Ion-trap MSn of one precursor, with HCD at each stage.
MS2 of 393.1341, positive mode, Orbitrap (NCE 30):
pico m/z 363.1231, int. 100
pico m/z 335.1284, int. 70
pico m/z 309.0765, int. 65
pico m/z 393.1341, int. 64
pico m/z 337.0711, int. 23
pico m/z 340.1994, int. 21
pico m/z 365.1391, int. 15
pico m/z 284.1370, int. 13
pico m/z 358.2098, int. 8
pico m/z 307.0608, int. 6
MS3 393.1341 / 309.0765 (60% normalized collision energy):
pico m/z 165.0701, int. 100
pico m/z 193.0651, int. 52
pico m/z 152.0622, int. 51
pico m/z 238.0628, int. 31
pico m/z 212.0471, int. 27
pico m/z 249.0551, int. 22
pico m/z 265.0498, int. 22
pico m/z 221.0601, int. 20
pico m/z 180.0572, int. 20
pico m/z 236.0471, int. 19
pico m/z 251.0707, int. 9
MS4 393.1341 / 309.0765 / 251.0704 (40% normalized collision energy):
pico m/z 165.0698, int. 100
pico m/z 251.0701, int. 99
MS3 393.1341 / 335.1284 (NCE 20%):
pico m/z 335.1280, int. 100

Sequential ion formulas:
C23H21O6+, minus C5H8O gives C18H13O5+, minus C2H2O2 gives C16H11O3+
C23H21O6+, minus C2H2O2 gives C21H19O4+
Q: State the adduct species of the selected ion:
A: [M+H-H2O]+
Q: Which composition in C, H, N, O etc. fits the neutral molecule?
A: C23H22O7
Q: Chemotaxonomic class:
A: Isoflavonoids / Rotenoids
Q: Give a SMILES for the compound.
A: c1(CC=C(C)C)c(OC)ccc2c1OC1COc3cc4c(cc3C1(O)C2=O)OCO4
Q: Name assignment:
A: Usararotenoid C
